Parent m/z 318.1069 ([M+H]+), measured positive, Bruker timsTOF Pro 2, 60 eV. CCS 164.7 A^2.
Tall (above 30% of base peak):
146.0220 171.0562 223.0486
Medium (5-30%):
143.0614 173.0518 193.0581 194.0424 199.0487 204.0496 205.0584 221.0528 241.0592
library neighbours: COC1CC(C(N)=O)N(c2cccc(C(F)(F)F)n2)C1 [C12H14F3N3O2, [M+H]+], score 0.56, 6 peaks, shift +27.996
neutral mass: 317.0987
candidate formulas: C14H18F2NO3P (+1.2 ppm), C13H14F3N3O3 (+2.8 ppm), C13H17ClF5N (+8.4 ppm), C12H16FN3O6 (-8.5 ppm), C16H11N7O (-9.1 ppm); 53 CHNOPSFCl formulas within 10 ppm
formula: C13H14F3N3O3
smiles: C(F)(F)(F)c1ccc(C(=O)OC)c(N2CCC(C(N)=O)C2)n1
name: methyl 2-(3-carbamoylpyrrolidin-1-yl)-6-(trifluoromethyl)pyridine-3-carboxylate
